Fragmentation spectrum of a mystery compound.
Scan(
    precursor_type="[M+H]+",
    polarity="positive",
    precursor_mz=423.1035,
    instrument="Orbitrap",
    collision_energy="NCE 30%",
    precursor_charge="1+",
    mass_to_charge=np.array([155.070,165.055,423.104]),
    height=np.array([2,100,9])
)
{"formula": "C19H22N2O5S2", "rdbe": "10", "groups": "amide, methoxy, sulfonamide, benzene ring, piperidine, pyrrolidine, thiophene", "smiles": "COc1cc(OC)cc(C(=O)N2CC3CC2CC3NS(=O)(=O)c2cccs2)c1"}
